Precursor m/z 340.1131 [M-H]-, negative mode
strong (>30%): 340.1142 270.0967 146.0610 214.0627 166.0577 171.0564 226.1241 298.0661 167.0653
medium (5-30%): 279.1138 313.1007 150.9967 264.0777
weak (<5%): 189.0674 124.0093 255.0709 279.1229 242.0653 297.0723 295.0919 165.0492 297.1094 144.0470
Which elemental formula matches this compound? C18H19N3O2S
Write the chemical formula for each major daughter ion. 313.1007 C17H17N2O2S-; 298.0661 C15H12N3O2S-; 270.0967 C16H16NOS-; 171.0564 C10H7N2O-; 167.0653 C8H11N2S-; 166.0577 C8H10N2S-; 150.9967 C6H3N2OS-; 146.0610 C9H8NO-
What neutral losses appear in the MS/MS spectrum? CHN (hydrogen cyanide) to 313.1007
In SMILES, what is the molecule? CC1CCc2nc(NC(=O)c3ccc4c(c3)CCC(=O)N4)sc2C1
Best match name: N-(6-methyl-4,5,6,7-tetrahydro-1,3-benzothiazol-2-yl)-2-oxo-1,2,3,4-tetrahydroquinoline-6-carboxamide
Instrument: Bruker timsTOF Pro 2
CE: 40 eV
Collision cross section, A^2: 191.9
